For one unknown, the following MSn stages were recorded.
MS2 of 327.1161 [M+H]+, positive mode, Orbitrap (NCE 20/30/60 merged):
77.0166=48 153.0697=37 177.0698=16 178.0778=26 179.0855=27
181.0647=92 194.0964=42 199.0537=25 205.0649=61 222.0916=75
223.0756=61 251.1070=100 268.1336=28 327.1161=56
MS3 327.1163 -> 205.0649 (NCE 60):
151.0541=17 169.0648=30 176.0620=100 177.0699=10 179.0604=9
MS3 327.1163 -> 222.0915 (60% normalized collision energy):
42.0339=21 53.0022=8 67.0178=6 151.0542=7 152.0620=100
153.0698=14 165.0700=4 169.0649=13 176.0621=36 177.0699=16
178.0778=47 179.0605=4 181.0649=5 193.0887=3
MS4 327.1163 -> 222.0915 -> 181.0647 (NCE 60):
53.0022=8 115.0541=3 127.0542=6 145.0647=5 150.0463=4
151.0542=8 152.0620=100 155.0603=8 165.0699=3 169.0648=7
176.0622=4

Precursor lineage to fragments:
C18H19N2O2S+ -(C3H10N2OS)-> C15H9O+
C18H19N2O2S+ -(C3H7NOS)-> C15H12NO+ -(C2H3N)-> C13H9O+
formula: C18H18N2O2S
name: ethyl 6-methyl-4-(2-naphthyl)-2-thioxo-1,2,3,4-tetrahydro-5-pyrimidinecarboxylate
smiles: CCOC(=O)C1=C(C)NC(=S)NC1c1ccc2ccccc2c1
